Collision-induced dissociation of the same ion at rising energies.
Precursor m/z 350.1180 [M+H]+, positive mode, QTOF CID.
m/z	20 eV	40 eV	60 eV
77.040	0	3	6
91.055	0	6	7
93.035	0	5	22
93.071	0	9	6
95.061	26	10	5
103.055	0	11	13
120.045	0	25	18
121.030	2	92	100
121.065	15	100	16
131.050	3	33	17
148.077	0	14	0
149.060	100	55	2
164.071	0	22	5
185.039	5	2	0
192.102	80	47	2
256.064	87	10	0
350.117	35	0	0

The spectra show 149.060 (C9H9O2+) as the strongest signal at low energy, with 121.030 (C7H5O2+) taking its place at high energy.
fragments	256.064 C11H14NO4S+, 192.102 C11H14NO2+, 164.071 C9H10NO2+, 149.060 C9H9O2+, 148.077 C9H10NO+, 131.050 C9H7O+, 121.065 C8H9O+, 121.030 C7H5O2+
formula	C16H19N3O4S
name	2-ethoxy-N-{2-[(pyridin-2-yl)sulfamoyl]ethyl}benzamide
smiles	c1(OCC)ccccc1C(=O)NCCS(=O)(=O)Nc1ccccn1
